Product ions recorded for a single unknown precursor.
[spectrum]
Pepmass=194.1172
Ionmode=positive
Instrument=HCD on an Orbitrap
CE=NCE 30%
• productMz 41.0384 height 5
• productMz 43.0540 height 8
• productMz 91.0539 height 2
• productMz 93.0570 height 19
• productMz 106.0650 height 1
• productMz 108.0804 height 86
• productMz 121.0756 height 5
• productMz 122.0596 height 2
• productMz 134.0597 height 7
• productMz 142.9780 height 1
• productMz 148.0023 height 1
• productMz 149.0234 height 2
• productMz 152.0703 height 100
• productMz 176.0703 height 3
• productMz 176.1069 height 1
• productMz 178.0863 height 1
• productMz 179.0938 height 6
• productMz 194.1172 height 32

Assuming [M+H]+, subtracting the adduct gives 194.1172 - 1.0073 = 193.1099 Da for the neutral.
Even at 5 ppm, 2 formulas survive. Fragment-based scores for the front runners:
C11H15NO2 -1.8 ppm, 95%
C6H16ClN5 +2.6 ppm, 5%
m/z 108.0804 fits C11H15NO2 (as C7H10N+) and rules out C6H16ClN5.
Formula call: C11H15NO2 | -1.8 ppm | RDBE 5
Explaining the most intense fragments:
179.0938 C10H13NO2+, loss of a methyl radical (CH3)
152.0703 C8H10NO2+, loss of propene (C3H6)
134.0597 C8H8NO+, loss of C3H8O
108.0804 C7H10N+, loss of C4H6O2
93.0570 C6H7N+, loss of C5H9O2
43.0540 C3H7+, loss of C8H9NO2
41.0384 C3H5+, loss of C8H11NO2
Substructures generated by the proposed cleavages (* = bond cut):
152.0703 *Nc1cccc(C(=O)O)c1C
134.0597 *Nc1cccc(C(*)=O)c1C
108.0804 *Nc1cccc(*)c1C
Annotation: Cc1c(NC(C)C)cccc1C(=O)O, C11H15NO2
